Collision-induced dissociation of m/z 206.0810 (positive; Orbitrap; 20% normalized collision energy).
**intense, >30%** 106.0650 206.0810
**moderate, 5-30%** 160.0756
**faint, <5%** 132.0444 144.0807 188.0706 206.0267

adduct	[M+H]+
neutral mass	205.0739
formula	C11H11NO3
fragments	188.0706 C11H10NO2+; 160.0756 C10H10NO+; 106.0650 C7H8N+
neutral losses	H2O (water) to 188.0706, CH2O2 (formic acid (or H2O + CO)) to 160.0756
smiles	O=C(O)C1CC(=O)N(c2ccccc2)C1
